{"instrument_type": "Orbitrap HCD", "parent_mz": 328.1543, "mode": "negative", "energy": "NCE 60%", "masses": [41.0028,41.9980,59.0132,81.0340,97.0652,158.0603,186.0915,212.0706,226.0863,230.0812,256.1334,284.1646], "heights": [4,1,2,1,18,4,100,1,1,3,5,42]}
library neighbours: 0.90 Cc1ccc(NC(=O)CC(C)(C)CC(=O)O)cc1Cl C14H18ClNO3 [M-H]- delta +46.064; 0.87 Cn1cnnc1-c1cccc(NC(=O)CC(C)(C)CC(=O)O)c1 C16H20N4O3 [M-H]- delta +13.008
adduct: [M-H]-
neutral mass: 329.1627
formula: C19H23NO4
fragments: 284.1646 C18H22NO2-, 256.1334 C16H18NO2-, 186.0915 C12H12NO-, 158.0603 C10H8NO-, 97.0652 C6H9O-
neutral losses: CO2 (carbon dioxide) to 284.1646
smiles: CC(C)(CC(=O)O)CC(=O)Nc1ccc2oc3c(c2c1)CCCC3
name: 3,3-dimethyl-5-oxo-5-(6,7,8,9-tetrahydrodibenzo[b,d]furan-2-ylamino)pentanoic acid
